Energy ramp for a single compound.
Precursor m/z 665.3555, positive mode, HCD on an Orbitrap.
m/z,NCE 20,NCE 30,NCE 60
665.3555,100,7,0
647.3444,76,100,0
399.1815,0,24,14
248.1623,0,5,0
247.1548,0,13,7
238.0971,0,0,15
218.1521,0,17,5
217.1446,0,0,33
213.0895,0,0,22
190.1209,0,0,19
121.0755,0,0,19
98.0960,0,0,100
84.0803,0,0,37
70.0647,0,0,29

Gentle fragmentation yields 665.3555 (C37H45N8O4+) as the main ion, while stronger fragmentation makes 98.0960 (C6H12N+) the main ion.
- Which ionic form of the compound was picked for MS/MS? [M+H]+
- What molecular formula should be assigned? C37H44N8O4
- Molecular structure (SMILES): CC1CN(C2COC2)CCN1c1ccc(Nc2cc(-c3ccnc(N4CCn5c(cc6c5CC(C)(C)C6)C4=O)c3CO)cn(C)c2=O)nc1
- Compound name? Fenebrutinib
